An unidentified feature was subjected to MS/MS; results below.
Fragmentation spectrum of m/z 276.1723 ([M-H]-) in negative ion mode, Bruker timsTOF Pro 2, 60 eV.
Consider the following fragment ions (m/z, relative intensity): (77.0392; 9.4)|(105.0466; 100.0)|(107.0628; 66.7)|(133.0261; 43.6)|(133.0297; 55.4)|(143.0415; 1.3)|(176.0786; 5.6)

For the [M-H]- case the neutral comes to 276.1723 + 1.0073 = 277.1796 Da.
10 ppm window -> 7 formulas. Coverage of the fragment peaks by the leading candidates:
C15H23N3O2 +2.0 ppm, 82%
C13H28NO3P -4.0 ppm, 59%
C14H28ClNO2 -4.6 ppm, 59%
C15H23N3O2 is favoured by the fragmentation data (+2.0 ppm; RDBE 6).
Major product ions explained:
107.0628 C6H7N2-, loss of C9H15NO2
105.0466 C6H5N2-, loss of C9H17NO2
Rough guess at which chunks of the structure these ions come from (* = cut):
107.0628 *c1n[nH]c2c1CCC2
105.0466 *c1n[nH]c2c1CCC2
Everything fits COC1(C)CC(NC(=O)c2n[nH]c3c2CCC3)C1(C)C, a C15H23N3O2 molecule.
